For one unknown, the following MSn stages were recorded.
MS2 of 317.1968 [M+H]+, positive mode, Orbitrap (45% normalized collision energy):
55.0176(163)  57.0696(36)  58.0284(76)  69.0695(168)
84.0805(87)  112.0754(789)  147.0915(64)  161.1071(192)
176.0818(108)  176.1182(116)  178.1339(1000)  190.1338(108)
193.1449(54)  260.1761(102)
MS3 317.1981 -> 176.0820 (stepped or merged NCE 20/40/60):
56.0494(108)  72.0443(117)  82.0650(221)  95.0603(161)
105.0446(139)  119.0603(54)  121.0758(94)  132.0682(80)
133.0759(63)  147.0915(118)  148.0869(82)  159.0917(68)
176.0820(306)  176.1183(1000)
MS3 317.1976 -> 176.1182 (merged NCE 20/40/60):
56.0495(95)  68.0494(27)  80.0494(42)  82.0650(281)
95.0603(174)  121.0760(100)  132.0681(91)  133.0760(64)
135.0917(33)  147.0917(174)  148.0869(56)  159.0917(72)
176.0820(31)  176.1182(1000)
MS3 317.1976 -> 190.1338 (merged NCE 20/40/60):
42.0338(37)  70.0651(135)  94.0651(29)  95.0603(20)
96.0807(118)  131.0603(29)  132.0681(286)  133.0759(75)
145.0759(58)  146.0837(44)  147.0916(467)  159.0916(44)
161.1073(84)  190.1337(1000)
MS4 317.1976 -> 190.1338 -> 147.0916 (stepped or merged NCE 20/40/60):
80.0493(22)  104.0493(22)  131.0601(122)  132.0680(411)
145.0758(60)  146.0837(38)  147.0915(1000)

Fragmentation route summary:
C17H25N4O2+ -(C8H15NO)-> C9H10N3O+
C17H25N4O2+ -(C7H11NO2)-> C10H14N3+
C17H25N4O2+ -(C6H9NO2)-> C11H16N3+ -(C2H5N)-> C9H11N2+
{"formula": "C17H24N4O2", "smiles": "Cc1ccnc(C2CCN(C(=O)C3(C)CCC(=O)NC3)CC2)n1", "name": "5-methyl-5-[4-(4-methylpyrimidin-2-yl)piperidine-1-carbonyl]piperidin-2-one"}
